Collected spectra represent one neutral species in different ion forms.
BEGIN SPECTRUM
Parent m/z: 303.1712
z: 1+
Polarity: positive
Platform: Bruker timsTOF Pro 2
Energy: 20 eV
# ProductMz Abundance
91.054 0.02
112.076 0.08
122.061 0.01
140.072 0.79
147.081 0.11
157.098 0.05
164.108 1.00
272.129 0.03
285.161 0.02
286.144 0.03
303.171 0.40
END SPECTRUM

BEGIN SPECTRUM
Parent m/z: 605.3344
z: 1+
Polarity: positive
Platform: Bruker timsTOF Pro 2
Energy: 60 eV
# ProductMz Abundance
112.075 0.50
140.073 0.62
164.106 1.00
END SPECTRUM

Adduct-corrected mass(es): 302.1639 from 303.1712 as [M+H]+, 302.1636 from 605.3344 as [2M+H]+.
Which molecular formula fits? C17H22N2O3. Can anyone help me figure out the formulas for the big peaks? from the [2M+H]+ precursor, 164.106 C10H14NO+, 112.075 C6H10NO+. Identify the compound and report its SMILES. COc1cccc(C2(NC(=O)C3CCN(C)C(=O)C3)CC2)c1.
